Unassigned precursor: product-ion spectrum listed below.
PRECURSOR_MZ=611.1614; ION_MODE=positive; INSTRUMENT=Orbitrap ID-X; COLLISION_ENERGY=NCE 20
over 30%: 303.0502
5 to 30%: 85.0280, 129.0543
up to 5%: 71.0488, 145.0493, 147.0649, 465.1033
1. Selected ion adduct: [M+H]+
2. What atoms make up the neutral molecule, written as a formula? C27H30O16
3. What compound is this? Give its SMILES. CC1OC(OCC2OC(Oc3c(-c4ccc(O)c(O)c4)oc4cc(O)cc(O)c4c3=O)C(O)C(O)C2O)C(O)C(O)C1O
4. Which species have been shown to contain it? Hypericum perforatum, Styphnolobium japonicum, Vitis vinifera, among others
